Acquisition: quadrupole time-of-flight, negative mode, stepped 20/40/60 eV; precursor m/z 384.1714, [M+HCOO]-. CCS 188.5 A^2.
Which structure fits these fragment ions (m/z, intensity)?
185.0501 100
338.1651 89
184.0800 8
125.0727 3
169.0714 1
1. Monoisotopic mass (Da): 339.1729
2. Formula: C15H25N5O2S
3. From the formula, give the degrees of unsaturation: 6
4. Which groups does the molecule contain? amide; thioether
5. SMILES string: CC(Sc1nnnn1C1CCOCC1)C(=O)NC1CCCCC1
